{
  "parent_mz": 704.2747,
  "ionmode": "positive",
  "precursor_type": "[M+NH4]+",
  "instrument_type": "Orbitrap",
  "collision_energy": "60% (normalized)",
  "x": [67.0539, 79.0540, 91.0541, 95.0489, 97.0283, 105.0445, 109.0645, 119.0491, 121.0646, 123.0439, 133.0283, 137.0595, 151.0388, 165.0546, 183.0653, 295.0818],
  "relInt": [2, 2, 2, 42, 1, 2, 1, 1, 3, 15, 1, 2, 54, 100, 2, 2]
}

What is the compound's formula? C31H42O17. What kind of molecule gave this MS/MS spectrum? Lipids and lipid-like molecules > Saccharolipids. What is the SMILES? CC=C1C(OC2OC(CO)C(O)C(O)C2O)OC=C(C(=O)OC)C1CC(=O)OCC1OC(OCCc2ccc(O)cc2)C(O)C(O)C1O. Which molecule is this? Nuezhenide.
